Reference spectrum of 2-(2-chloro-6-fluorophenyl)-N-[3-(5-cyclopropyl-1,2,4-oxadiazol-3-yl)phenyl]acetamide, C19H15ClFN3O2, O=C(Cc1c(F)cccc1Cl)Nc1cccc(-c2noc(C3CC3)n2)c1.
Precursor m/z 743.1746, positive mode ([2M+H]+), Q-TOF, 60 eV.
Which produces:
{69.0336, 100}
{134.0725, 10}
{202.0975, 19} = C11H12N3O+
{372.0907, 5} = C19H16ClFN3O2+
Collision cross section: 256.7
